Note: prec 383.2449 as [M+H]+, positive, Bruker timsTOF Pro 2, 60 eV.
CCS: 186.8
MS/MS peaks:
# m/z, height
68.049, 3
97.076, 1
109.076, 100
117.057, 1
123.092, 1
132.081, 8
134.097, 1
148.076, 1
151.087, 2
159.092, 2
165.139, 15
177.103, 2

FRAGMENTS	165.139 C10H17N2+, 132.081 C9H10N+, 109.076 C6H9N2+, 68.049 C4H6N+
FORMULA	C22H30N4O2
GROUPS	amide, lactam, benzene ring, pyrazole
SMILES	Cc1cccc2c1C(=O)NCCN2C(=O)CCc1c(C)nn(CC(C)C)c1C
